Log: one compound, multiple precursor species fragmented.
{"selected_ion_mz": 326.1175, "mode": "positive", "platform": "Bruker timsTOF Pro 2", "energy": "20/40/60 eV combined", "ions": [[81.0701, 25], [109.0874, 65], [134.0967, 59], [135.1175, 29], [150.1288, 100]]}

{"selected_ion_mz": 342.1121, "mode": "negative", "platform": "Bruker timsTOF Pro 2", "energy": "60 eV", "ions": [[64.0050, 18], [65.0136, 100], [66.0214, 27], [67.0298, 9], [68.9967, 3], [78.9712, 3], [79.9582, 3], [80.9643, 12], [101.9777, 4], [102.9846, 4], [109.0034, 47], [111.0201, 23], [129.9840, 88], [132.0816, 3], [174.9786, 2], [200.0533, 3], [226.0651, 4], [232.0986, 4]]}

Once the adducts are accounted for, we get 343.1208 from 326.1175 as [M+H-H2O]+; 343.1194 from 342.1121 as [M-H]-.
FORMULA: C14H21N3O5S
FRAGMENTS: from the [M+H-H2O]+ precursor, 150.1288 C10H16N+, 135.1175 C10H15+, 134.0967 C9H12N+, 109.0874 C7H11N+, 81.0701 C6H9+
SMILES: C1CCC2(C1)CN(S(=O)(=O)c1[nH]ncc1C(=O)O)CC(C)(C)O2
